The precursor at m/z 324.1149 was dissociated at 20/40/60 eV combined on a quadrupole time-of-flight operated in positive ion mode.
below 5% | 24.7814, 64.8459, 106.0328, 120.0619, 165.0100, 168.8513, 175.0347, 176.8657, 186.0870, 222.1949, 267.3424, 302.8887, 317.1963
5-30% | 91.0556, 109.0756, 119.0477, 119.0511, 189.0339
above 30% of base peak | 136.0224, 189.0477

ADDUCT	[M+H-2H2O]+
NEUTRAL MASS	359.1281
PRECURSOR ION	C18H15FN3O2+
FRAGMENTS	189.0477 C10H6FN2O+; 119.0477 C8H7O+
FORMULA	C18H18FN3O4
RDBE	11
GROUPS	carboxylic acid, amide, benzene ring, pyrrolidine, pyrazole, aryl fluoride
NAME	(3aS,7aS)-2-[5-(4-fluorophenyl)-1H-pyrazole-3-carbonyl]-octahydropyrano[3,4-c]pyrrole-7a-carboxylic acid
SMILES	[nH]1nc(C(=O)N2CC3COCCC3(C(=O)O)C2)cc1-c1ccc(F)cc1
